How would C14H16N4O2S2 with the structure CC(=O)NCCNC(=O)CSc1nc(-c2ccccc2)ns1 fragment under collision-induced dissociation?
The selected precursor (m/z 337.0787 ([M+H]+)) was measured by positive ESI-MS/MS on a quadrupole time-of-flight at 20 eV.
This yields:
strong (>30%): 235.0001 [C10H7N2OS2+] 277.0581 [C12H13N4S2+] 337.0795 [C14H17N4O2S2+]
medium (5-30%): 86.0609 [C4H8NO+] 103.0874 [C4H11N2O+] 207.0056 [C9H7N2S2+] 278.0427 [C12H12N3OS2+] 295.0684 [C12H15N4OS2+] 319.0682 [C14H15N4OS2+]
weak (<5%): 85.0767 [C4H9N2+] 103.9627 115.0326 [C4H7N2S+] 125.0715 [C6H9N2O+] 163.0338 [C8H7N2S+] 202.0643
CCS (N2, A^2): 178.2
